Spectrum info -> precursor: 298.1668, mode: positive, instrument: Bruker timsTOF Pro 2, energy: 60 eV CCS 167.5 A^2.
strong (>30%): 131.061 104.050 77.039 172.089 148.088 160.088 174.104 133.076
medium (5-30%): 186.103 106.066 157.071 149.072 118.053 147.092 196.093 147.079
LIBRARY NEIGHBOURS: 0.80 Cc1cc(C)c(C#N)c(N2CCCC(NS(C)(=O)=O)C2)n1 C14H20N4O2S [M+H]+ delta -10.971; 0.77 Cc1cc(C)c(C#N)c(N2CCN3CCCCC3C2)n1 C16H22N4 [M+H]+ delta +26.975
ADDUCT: [M+H]+
CANDIDATE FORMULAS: C16H19N5O (+1.9 ppm), C12H24FNO6 (+2.6 ppm), C16H27NS2 (+3.5 ppm), C10H24ClN5O3 (+9.3 ppm); 20 CHNOPSFCl formulas within 10 ppm
FORMULA: C16H19N5O
FRAGMENTS: 172.089 C10H10N3+, 160.088 C9H10N3+, 148.088 C8H10N3+, 131.061 C8H7N2+, 104.050 C7H6N+
SMILES: Cc1cc(C)c(C#N)c(N2CCCC(c3nc(C)no3)C2)n1
NAME: 4,6-dimethyl-2-[3-(3-methyl-1,2,4-oxadiazol-5-yl)piperidin-1-yl]pyridine-3-carbonitrile
